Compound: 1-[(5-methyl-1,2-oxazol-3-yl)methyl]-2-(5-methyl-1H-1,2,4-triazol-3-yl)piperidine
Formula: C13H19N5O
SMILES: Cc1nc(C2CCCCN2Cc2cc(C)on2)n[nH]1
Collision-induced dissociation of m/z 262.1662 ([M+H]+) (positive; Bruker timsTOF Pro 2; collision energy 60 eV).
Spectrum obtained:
intense [> 30 %]: 96.082 [C6H10N+]
moderate [5–30 %]: 80.050 [C5H6N+], 82.066 [C5H8N+], 84.056 [C3H6N3+], 94.066 [C6H8N+], 96.045 [C5H6NO+], 136.087 [C7H10N3+], 150.104 [C8H12N3+]
